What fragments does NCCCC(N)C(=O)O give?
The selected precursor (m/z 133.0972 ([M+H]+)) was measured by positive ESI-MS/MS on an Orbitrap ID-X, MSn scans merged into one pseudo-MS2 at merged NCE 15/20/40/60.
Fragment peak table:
# Intense (> 30 %)
70.0649 [C4H8N+] 116.0703 [C5H10NO2+]
# Moderate (5–30 %)
115.0864 [C5H11N2O+]
# Faint (≤ 5 %)
133.0967 [C5H13N2O2+]
